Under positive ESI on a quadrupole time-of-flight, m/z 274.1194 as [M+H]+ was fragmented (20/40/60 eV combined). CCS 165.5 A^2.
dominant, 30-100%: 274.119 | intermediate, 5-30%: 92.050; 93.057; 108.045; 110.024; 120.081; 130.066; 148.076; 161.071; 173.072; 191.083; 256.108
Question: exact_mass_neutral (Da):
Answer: 273.1113
Question: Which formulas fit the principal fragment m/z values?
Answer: 191.083 C10H11N2O2+, 148.076 C9H10NO+, 92.050 C6H6N+
Question: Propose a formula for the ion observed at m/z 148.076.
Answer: C9H10NO+
Question: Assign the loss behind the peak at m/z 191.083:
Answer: C4H5NO
Question: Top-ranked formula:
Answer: C14H15N3O3
Question: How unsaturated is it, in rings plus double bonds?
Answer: 9
Question: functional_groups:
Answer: amide, pyridine
Question: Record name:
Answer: 5-methyl-N-[(2R,3S)-2-(pyridin-3-yl)oxolan-3-yl]-1,2-oxazole-3-carboxamide
Question: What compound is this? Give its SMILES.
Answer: c1ncccc1C1OCCC1NC(=O)c1cc(C)on1
